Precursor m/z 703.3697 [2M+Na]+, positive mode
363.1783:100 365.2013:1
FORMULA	C19H24N4O2
RDBE	10
INSTRUMENT	Bruker timsTOF Pro 2
COLLISION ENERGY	60 eV
CCS	258.9
